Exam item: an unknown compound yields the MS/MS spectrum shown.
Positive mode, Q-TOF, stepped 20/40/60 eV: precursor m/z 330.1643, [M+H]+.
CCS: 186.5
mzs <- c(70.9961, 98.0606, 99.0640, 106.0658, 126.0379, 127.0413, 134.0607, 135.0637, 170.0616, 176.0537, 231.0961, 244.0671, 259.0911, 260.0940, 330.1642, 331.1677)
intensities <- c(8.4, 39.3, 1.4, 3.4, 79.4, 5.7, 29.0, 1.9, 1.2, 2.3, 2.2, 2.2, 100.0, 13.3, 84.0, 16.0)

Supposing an [M+H]+ ion, M works out to 330.1643 - 1.0073 = 329.1570 Da.
Of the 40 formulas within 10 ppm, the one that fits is C18H23N3OS (+2.6 ppm, RDBE 9).
Breaking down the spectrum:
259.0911 C14H15N2OS+, loss of pyrrolidine (C4H9N)
134.0607 C8H8NO+, loss of C10H16N2S
126.0379 C6H8NS+, loss of C12H16N2O
106.0658 C7H8N+, loss of C11H16N2OS
98.0606 C5H8NO+, loss of C13H16N2S
Annotated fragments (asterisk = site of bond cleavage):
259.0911 *C(=O)c1ccc(NCc2csc(CC)n2)c(C)c1
134.0607 *Nc1ccc(C(*)=O)cc1C
126.0379 *Cc1csc(CC)n1
106.0658 *Nc1ccc(*)cc1C
These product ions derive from CCc1nc(CNc2ccc(C(=O)N3CCCC3)cc2C)cs1, molecular formula C18H23N3OS.
